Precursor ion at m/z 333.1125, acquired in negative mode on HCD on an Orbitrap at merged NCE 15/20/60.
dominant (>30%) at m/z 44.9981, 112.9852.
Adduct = [M+Cl]-
Formula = C16H18N4O2
Smiles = NC(=O)C1(O)CCN(c2ccnc(-c3ccccc3)n2)CC1
Name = 4-hydroxy-1-(2-phenylpyrimidin-4-yl)piperidine-4-carboxamide
